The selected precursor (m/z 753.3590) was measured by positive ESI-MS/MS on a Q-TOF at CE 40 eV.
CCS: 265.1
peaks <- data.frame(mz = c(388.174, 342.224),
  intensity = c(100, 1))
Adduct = [2M+Na]+
Formula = C20H23N5O2
Fragments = 388.174 C20H23N5NaO2+
